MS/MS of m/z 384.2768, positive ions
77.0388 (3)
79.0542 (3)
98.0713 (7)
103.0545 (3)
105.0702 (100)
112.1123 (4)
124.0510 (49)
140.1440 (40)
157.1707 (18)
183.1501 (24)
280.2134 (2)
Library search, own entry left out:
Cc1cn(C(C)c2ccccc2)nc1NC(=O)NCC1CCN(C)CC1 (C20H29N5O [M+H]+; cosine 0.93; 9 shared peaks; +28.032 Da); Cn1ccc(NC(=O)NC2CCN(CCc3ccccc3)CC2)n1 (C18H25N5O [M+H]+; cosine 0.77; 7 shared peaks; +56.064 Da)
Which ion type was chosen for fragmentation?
[M+H]+
Formulas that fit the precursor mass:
C22H33N5O (+2.6 ppm), C22H41NS2 (+3.9 ppm), C14H37N7O3S (+4.3 ppm), C16H38ClN5O3 (+8.4 ppm); 20 CHNOPSFCl formulas within 10 ppm
What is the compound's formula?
C22H33N5O
Which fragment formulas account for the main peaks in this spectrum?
140.1440 C9H18N+; 124.0510 C5H6N3O+; 105.0702 C8H9+
Elucidated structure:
CCN1CCC(CCNC(=O)Nc2nn(C(C)c3ccccc3)cc2C)CC1
MS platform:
Bruker timsTOF Pro 2
Which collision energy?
40 eV
CCS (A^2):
199.6
